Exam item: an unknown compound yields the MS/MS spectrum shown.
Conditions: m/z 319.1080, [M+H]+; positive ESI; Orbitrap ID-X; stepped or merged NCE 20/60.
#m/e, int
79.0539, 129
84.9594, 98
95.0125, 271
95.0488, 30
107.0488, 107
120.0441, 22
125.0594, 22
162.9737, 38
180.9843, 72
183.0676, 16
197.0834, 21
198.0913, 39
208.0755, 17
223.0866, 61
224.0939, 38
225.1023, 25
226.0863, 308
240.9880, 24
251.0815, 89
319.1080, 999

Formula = C19H14N2O3
Smiles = Cc1ccc2nc(-c3ccc(NC(=O)c4ccco4)cc3)oc2c1
